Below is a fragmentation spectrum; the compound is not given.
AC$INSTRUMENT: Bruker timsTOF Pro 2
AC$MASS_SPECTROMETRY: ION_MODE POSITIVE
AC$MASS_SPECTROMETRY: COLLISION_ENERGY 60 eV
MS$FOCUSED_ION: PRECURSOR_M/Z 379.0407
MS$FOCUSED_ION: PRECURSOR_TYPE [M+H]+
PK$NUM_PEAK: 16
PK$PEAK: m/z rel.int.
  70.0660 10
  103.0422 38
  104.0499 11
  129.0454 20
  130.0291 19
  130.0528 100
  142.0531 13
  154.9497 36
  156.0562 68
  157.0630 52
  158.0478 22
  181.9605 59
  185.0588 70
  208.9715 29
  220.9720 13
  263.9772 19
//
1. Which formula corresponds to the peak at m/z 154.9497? C6H4Br+
2. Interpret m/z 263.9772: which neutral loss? C5H9NO2
3. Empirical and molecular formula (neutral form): C15H15BrN4O3
4. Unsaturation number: 10
5. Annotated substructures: carboxylic acid; urea; benzene ring; pyrrolidine; pyrazole; aryl bromide
6. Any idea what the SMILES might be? O=C(O)C1CCN(C(=O)Nc2cnn(-c3ccccc3Br)c2)C1
